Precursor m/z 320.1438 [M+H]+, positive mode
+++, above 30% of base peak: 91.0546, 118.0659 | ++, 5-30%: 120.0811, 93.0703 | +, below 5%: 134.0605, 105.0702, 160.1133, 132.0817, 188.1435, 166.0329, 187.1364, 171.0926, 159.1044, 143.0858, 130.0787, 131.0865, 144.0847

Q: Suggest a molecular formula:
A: C16H21N3O2S
Q: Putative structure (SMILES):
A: CC1(S(=O)(=O)NCc2ccc(Cn3cccn3)cc2)CCC1
Q: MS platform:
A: Bruker timsTOF Pro 2
Q: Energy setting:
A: 40 eV
Q: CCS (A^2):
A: 170.2
